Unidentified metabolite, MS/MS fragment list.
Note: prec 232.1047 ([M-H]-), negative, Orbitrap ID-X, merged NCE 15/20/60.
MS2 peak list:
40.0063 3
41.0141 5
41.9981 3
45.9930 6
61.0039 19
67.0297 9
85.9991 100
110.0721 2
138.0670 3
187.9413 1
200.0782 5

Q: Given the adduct [M-H]-, what is the neutral mass? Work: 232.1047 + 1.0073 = 233.1120 Da.
Formula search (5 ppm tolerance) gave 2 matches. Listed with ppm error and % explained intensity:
C7H15N5O4 -1.8 ppm, 99%
C8H16FN5S +4.0 ppm, 12%
Evidence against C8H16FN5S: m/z 85.9991 is matched only by CN3O2- from C7H15N5O4.
Best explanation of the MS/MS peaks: C7H15N5O4 (-1.8 ppm, RDBE 3).
Annotated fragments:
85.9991 CN3O2-, loss of C6H14N2O2
67.0297 C3H3N2-, loss of C4H11N3O4
61.0039 HN2O2-, loss of C7H13N3O2
45.9930 NO2-, loss of C7H14N4O2
41.0141 CHN2-, loss of C6H13N3O4
Fragment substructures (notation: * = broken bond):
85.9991 *N=C(*)N[N+](=O)[O-]
67.0297 *CCN=C(*)N
61.0039 *N[N+](=O)[O-]
The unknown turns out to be methyl (2S)-2-amino-5-[(N-nitrocarbamimidoyl)amino]pentanoate; its formula is C7H15N5O4 and its SMILES is COC(=O)C(N)CCCN=C(N)N[N+](=O)[O-].
